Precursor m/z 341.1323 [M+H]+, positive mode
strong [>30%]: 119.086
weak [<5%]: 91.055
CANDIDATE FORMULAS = C11H22ClFN6OS (+0.6 ppm), C19H20N2O2S (+1.4 ppm), C14H15F3N6O (-2.7 ppm); 71 CHNOPSFCl formulas within 10 ppm
FORMULA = C19H20N2O2S
SMILES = COc1ccc(Cc2nnc(SCc3cc(C)ccc3C)o2)cc1
INSTRUMENT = Bruker timsTOF Pro 2
COLLISION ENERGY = 20 eV
CCS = 183.3
